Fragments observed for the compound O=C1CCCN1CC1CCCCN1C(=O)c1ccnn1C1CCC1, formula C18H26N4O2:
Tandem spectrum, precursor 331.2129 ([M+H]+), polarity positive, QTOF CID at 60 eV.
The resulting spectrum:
strong (>30%): 95.0246 [C4H3N2O+] 165.1396 [C10H17N2+]
medium (5-30%): 81.0702 [C6H9+] 98.0608 [C5H8NO+] 98.0970 [C6H12N+] 109.0768 [C6H9N2+] 121.0400 [C6H5N2O+] 149.0717 [C8H9N2O+] 192.1144 [C10H14N3O+]
weak (<5%): 79.0548 [C6H7+] 81.0454 [C4H5N2+] 107.0608 [C6H7N2+] 123.0934 [C7H11N2+] 183.1509 [C10H19N2O+] 218.1298 [C12H16N3O+]
